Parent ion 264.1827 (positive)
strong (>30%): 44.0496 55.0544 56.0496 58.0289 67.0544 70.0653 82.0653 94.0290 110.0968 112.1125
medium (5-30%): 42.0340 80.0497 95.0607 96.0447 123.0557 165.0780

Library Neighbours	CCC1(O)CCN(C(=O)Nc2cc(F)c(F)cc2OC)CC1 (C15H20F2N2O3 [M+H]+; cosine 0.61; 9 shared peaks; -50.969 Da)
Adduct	[M+H]+
Neutral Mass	263.1746
Candidate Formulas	C13H21N5O (+3.1 ppm), C11H26N3O2P (-3.2 ppm), C12H26ClN3O (-3.9 ppm); 5 CHNOPSFCl formulas within 5 ppm
Formula	C13H21N5O
Smiles	CNC(=O)c1ccc(N2CCC(CCN)CC2)nn1
Instrument	Orbitrap ID-X
Collision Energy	60% (normalized)
